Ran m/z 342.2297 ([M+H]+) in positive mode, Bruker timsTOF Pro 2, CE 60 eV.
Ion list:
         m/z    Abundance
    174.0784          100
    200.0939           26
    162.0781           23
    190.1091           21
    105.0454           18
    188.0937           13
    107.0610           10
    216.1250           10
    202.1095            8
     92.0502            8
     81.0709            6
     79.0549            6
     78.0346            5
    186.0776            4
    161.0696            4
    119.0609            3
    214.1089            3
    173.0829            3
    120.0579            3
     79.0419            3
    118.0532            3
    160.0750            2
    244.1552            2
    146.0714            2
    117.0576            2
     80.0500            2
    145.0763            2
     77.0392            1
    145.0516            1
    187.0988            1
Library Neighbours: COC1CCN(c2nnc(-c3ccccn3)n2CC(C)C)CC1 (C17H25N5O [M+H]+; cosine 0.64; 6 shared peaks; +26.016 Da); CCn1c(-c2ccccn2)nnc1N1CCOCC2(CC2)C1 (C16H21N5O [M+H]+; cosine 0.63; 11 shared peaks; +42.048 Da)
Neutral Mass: 341.2216
Formula: C19H27N5O
Smiles: C1CCCOC1Cn1c(-c2ccccn2)nnc1N(CC)CC1CC1
